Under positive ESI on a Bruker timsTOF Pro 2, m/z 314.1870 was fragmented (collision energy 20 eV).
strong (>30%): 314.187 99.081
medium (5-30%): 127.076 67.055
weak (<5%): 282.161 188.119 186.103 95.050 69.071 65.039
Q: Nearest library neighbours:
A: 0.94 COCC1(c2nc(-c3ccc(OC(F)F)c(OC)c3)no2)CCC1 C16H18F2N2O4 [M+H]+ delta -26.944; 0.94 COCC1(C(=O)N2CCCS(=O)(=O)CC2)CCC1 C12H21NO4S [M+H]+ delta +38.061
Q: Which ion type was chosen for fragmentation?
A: [M+H]+
Q: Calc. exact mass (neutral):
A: 313.1790
Q: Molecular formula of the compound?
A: C18H23N3O2
Q: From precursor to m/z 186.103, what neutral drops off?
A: C7H12O2
Q: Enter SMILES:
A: COCC1(C(=O)N2CCN(c3ccccc3C#N)CC2)CCC1
Q: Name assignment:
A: 2-{4-[1-(methoxymethyl)cyclobutanecarbonyl]piperazin-1-yl}benzonitrile
